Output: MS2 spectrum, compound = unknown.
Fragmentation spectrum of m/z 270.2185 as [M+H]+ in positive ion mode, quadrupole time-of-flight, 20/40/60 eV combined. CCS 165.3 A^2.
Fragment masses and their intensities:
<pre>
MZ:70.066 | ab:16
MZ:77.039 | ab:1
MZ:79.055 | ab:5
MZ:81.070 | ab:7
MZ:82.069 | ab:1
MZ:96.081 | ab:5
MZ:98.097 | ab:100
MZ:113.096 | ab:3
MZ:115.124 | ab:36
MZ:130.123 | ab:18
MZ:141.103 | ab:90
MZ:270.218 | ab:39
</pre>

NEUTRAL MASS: 269.2103
PRECURSOR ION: C14H28N3O2+
FRAGMENTS: 141.103 C7H13N2O+, 130.123 C7H16NO+, 115.124 C6H15N2+, 98.097 C6H12N+, 70.066 C4H8N+
FORMULA: C14H27N3O2
RDBE: 3
GROUPS: methoxy, tertiary amine, urea, piperidine
SMILES: COCCC1(CNC(=O)NC2CCCN(C)C2)CC1
